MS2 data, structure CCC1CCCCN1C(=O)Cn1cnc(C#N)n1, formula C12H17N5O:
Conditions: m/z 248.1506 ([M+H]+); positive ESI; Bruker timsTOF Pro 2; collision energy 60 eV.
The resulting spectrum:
67.054 6
70.065 8
77.039 3
79.054 5
80.025 6
82.065 56
83.074 5
83.087 5
84.081 100
91.055 20
93.071 13
95.035 10
95.086 37
96.081 38
97.089 18
98.097 30
106.066 10
110.097 7
112.113 57
126.128 6
